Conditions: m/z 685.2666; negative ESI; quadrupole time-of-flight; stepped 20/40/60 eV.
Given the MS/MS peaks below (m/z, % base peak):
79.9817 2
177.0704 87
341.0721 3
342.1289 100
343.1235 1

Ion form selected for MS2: [2M-H]-
Which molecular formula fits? C15H22FN3O3S
Unsaturation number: 6
What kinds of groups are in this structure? sulfonamide; urea; benzene ring; piperidine; aryl fluoride
Identity: N-[2-(3-fluorophenyl)ethyl]-4-(sulfamoylmethyl)piperidine-1-carboxamide
Top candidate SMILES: NS(=O)(=O)CC1CCN(C(=O)NCCc2cccc(F)c2)CC1
